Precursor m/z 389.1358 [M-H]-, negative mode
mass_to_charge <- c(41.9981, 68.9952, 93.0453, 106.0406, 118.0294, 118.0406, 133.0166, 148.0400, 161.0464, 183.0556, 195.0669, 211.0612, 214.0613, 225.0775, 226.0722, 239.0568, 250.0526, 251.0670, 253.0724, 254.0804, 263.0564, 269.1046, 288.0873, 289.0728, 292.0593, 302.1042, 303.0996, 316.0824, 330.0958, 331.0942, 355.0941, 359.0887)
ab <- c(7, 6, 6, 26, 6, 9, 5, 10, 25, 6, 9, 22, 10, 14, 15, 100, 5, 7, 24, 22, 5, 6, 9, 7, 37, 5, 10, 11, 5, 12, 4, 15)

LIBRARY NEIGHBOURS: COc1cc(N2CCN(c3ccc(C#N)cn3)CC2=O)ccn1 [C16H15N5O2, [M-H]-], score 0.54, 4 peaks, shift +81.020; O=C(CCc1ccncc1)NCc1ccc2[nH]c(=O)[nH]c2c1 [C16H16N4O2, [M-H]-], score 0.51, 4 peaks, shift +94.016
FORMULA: C20H18N6O3
PRECURSOR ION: C20H17N6O3-
DIAGNOSTIC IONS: 41.9981 = cyanate
CLASS: Pyrimidines and pyrimidine derivatives
SMILES: COc1ccc(-c2cc3nccn3c(Nc3ncccc3C(N)=O)n2)cc1OC
NAME: BAY 61-3606
INSTRUMENT: Orbitrap ID-X
COLLISION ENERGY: 60% (normalized)
